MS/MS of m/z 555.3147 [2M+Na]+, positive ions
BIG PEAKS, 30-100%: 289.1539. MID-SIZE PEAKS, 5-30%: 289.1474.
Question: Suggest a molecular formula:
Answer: C14H22N2O3
Question: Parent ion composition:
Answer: C28H44N4NaO6+
Question: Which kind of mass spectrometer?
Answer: Bruker timsTOF Pro 2
Question: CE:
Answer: 40 eV
Question: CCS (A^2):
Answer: 230.0
